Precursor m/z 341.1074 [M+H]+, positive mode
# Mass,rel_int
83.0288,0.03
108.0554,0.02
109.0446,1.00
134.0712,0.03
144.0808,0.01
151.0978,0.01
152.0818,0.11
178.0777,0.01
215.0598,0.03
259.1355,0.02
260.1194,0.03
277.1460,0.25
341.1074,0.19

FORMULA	C14H17FN4O3S
FRAGMENTS	215.0598 C7H11N4O2S+; 152.0818 C7H10N3O+; 109.0446 C7H6F+
RDBE	8
GROUPS	sulfonamide, benzene ring, aryl fluoride
SMILES	O=S(=O)(Cc1ccccc1F)NCC1CCC(c2ncn[nH]2)O1
INSTRUMENT	Orbitrap ID-X
COLLISION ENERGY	NCE 20/30/60 merged
